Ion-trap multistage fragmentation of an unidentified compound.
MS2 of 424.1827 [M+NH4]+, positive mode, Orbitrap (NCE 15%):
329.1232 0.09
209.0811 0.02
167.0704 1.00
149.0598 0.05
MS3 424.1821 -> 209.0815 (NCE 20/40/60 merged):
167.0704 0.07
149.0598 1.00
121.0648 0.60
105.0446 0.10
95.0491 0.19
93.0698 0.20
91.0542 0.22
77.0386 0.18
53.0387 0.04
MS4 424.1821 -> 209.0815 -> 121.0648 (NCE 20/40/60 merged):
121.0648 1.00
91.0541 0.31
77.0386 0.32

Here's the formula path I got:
C17H30NO11+ -(C6H17NO7)-> C11H13O4+ -(C3H4O3)-> C8H9O+
{"formula": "C17H26O11", "smiles": "C1(O)C(OC2OC=CC3(O)C(O)CC(C)(OC(C)=O)C23)OC(CO)C(O)C1O", "name": "8-O-Acetylharpagide"}
